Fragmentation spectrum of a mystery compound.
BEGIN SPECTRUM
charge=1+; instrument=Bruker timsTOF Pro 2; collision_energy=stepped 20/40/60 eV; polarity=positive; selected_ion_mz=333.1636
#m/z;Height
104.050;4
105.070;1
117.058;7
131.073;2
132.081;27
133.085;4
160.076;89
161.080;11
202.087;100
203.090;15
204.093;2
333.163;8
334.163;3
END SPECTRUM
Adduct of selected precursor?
[M+H]+
Neutral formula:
C18H24N2O2S
Proposed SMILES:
CC(=O)N1CCCc2cc(C(=O)N3CCSC(C)C3C)ccc21
